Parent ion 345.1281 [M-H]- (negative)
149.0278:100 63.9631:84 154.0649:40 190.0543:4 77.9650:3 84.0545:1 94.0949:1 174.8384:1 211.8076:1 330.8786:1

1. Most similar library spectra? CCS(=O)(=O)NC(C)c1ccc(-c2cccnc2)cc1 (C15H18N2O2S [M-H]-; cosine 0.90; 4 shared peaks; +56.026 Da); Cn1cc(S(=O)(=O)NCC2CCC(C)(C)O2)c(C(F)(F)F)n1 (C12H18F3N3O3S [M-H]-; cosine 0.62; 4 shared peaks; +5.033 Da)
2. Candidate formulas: C18H22N2O3S (+0.8 ppm), C10H18N8O6 (+1.3 ppm), C15H26ClF3OS (+2.5 ppm), C15H23ClF4O2 (+9.0 ppm); 76 CHNOPSFCl formulas within 10 ppm
3. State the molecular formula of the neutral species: C18H22N2O3S
4. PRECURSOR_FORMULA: C18H21N2O3S-
5. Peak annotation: 190.0543 C7H12NO3S-, 154.0649 C11H8N-, 149.0278 C5H9O3S-, 77.9650 NO2S-, 63.9631 O2S-
6. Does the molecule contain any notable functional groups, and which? methoxy, sulfonamide, benzene ring, pyridine
7. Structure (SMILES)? COCC1(S(=O)(=O)NC(C)c2ccc(-c3cccnc3)cc2)CC1
8. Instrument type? Bruker timsTOF Pro 2
9. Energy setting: 60 eV
10. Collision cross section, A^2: 187.6
